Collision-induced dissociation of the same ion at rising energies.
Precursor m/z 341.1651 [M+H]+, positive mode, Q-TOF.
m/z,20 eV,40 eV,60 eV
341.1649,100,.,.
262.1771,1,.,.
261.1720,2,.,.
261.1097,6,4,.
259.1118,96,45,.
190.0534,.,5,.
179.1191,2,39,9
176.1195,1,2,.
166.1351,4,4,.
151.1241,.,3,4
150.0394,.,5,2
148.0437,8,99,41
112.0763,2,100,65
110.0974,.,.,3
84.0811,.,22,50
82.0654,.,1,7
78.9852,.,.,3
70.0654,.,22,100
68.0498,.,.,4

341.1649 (C15H25N4O3S+) rules the low-energy spectrum, and 70.0654 (C4H8N+) rules the high-energy one.
1. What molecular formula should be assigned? C15H24N4O3S
2. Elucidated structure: C1CC(Cn2cc(C)cn2)N(C(=O)C2CCCN2S(C)(=O)=O)C1
